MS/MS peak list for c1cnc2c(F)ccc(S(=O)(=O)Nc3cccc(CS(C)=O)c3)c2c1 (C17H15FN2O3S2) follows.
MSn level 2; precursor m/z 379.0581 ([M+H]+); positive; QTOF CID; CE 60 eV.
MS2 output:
106.065	123	C7H8N+
127.042	73
147.048	999
204.081	71
216.075	44
222.072	77
224.085	79
229.076	50
230.083	51
231.092	122
235.077	71
236.075	117
248.074	87
249.082	208
250.090	635
251.097	431
CCS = 171.4
